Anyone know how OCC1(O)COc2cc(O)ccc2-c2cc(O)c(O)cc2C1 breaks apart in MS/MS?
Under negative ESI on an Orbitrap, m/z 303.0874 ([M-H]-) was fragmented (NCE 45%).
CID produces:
212.0472(211) C13H8O3-
213.0551(242) C13H9O3-
215.0343(233) C12H7O4-
216.0421(222) C12H8O4-
229.0498(319) C13H9O4-
230.0576(528) C13H10O4-
231.0655(1000) C13H11O4-
243.0654(307) C14H11O4-
